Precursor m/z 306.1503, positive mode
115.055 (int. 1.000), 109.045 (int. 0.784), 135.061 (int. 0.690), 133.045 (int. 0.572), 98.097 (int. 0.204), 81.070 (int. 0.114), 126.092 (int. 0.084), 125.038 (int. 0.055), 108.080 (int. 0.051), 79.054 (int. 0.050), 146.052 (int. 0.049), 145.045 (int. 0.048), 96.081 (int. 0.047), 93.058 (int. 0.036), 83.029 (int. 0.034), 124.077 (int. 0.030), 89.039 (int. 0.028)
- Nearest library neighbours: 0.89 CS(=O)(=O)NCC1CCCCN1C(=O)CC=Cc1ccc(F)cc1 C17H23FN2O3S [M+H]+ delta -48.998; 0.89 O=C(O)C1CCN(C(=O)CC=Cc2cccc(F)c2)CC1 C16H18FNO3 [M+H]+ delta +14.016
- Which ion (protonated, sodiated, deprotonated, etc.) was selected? [M+H]+
- Possible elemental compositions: C17H20FNO3 (+1.0 ppm), C10H20FN7OS (-1.3 ppm), C20H19NO2 (+4.7 ppm); 26 CHNOPSFCl formulas within 10 ppm
- Give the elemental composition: C17H20FNO3
- List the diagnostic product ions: 109.045 = fluorobenzyl
- What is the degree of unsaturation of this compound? 8
- Predicted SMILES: OC(=O)C1CCN(C(=O)CC=Cc2ccc(F)cc2)CC1C
- Instrument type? Bruker timsTOF Pro 2
- Which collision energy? 60 eV
- Collision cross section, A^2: 177.0
